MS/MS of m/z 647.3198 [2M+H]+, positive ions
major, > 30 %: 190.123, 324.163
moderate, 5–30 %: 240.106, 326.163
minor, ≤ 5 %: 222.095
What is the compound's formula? C17H25NO3S. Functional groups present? amide, benzene ring. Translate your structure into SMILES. CC(C)(C)C(=O)Nc1cccc(CS(=O)C2CCOCC2)c1. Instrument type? Bruker timsTOF Pro 2. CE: stepped 20/40/60 eV. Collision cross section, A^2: 243.5.
